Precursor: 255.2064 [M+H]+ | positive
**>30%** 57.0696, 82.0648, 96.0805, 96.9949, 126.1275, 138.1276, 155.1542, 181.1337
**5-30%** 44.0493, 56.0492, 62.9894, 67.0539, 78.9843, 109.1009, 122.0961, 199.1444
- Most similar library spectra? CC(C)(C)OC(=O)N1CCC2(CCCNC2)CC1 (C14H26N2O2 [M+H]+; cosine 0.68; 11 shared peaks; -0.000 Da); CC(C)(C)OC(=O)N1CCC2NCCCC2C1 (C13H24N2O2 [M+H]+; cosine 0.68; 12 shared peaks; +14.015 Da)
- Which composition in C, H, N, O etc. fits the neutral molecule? C14H26N2O2
- Are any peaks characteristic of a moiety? 57.0696 = butyl cation
- Proposed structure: CC(C)(C)OC(=O)N1CC(CC2CCNCC2)C1
- Instrument: Orbitrap ID-X
- CE: NCE 60%
